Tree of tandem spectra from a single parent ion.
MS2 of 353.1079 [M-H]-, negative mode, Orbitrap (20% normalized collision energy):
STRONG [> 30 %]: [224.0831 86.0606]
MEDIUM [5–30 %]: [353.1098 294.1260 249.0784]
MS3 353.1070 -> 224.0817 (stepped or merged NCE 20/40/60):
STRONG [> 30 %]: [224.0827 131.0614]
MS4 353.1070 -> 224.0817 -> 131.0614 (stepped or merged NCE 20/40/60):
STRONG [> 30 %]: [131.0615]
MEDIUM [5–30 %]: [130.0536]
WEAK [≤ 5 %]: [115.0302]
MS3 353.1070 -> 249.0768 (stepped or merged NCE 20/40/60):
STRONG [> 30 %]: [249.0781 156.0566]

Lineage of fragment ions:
C18H17N4O2S- -(C5H7NOS)-> C13H10N3O-
formula	C18H18N4O2S
smiles	Cc1cc(-c2nc3ncccc3o2)ccc1NC(=S)NC(=O)C(C)C
